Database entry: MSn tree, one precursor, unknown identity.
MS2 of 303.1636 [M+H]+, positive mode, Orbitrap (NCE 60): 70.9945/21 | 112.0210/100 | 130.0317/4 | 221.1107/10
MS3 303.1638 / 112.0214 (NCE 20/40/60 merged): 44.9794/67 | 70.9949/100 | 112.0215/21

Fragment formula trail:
C16H23N4S+, minus C11H17N3 gives C5H6NS+
What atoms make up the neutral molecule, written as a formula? C16H22N4S
Report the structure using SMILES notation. Cc1cnn(C2CC3CCC(C2)N3Cc2csc(C)n2)c1
